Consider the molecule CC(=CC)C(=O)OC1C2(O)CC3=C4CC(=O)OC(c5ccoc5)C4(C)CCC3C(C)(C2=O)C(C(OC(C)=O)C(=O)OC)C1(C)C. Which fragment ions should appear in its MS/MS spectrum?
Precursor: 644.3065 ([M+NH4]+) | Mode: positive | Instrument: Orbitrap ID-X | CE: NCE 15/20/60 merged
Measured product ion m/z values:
55.054	448	C4H7+
67.054	267	C5H7+
83.049	527	C5H7O+
95.049	857	C6H7O+
107.085	236	C8H11+
135.080	277	C9H11O+
163.075	644	C10H11O2+
195.101	679	C11H15O3+
273.112	903	C16H17O4+
323.128	261	C20H19O4+
389.175	156	C25H25O4+
417.170	326	C26H25O5+
431.186	179	C27H27O5+
449.196	543	C27H29O6+
467.207	240	C27H31O7+
498.270	160
509.217	999	C29H33O8+
527.227	421	C29H35O9+
609.270	186	C34H41O10+
627.280	219	C34H43O11+
